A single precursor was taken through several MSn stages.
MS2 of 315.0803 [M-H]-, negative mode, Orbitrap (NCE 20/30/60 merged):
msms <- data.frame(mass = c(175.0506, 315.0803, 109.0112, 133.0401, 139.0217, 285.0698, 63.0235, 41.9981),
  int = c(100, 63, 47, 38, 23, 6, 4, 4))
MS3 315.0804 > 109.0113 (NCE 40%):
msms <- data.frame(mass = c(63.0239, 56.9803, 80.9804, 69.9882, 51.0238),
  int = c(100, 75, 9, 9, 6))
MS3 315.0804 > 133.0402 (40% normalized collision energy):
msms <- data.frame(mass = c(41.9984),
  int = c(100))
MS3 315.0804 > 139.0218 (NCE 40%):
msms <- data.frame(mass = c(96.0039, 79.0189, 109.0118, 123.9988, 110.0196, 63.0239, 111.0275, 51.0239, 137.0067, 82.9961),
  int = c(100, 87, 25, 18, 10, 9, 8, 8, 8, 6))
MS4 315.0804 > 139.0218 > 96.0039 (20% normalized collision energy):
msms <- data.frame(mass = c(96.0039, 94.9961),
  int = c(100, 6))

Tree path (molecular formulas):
C16H15N2O3S- -(C10H10N2O3)-> C6H5S-
C16H15N2O3S- -(C9H10O2S)-> C7H5N2O-
C16H15N2O3S- -(C9H8N2O2)-> C7H7OS- -(C2H3O)-> C5H4S-
FORMULA: C16H16N2O3S
SMILES: O=C(Nc1cccc(NC(C)=O)c1)c1cc2c(s1)CCOC2
